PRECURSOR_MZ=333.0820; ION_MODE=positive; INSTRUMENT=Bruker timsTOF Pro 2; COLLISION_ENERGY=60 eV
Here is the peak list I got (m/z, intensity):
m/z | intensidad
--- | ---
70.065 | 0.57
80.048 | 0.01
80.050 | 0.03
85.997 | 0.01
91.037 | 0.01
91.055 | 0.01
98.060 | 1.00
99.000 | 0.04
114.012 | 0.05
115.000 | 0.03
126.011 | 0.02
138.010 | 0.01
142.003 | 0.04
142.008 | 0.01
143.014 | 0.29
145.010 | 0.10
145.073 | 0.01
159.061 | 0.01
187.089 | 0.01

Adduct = [M+H]+
Formula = C14H15ClF2N2O3
Smiles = O=C1CCCC(C(=O)Nc2ccc(Cl)cc2OCC(F)F)N1
